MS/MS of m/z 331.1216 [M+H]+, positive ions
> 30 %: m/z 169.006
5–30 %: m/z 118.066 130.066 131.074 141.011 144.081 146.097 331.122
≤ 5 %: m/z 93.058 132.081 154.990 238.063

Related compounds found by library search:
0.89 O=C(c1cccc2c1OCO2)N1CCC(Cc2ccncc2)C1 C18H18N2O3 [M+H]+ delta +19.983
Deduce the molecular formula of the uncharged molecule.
C18H19ClN2O2
Equivalents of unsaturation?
10
Any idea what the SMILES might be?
COc1cc(C(=O)N2CCC(Cc3ccncc3)C2)ccc1Cl
Instrument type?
Bruker timsTOF Pro 2
Which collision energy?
40 eV
Collision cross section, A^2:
184.1
